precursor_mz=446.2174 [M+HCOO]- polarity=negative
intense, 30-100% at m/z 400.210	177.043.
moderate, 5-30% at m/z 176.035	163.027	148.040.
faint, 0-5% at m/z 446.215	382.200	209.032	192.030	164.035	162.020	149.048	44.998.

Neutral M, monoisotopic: 401.2202. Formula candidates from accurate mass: C18H31F4NO4 (+0.7 ppm), C15H35N3O7S (-0.9 ppm), C23H31NO5 (-2.6 ppm), C17H36ClNO7 (+2.9 ppm), C19H27N7O3 (+4.1 ppm); 32 CHNOPSFCl formulas within 5 ppm. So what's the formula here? C23H31NO5. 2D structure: CC1CCC2C(C)(C)C(O)C(O)CC2(C)C12Cc1c(O)cc3c(c1O2)CNC3=O. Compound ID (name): Chartarlactam J. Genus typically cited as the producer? Stachybotrys. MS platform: Orbitrap ID-X, MSn scans merged into one pseudo-MS2. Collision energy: NCE 15/20/40/60 merged.
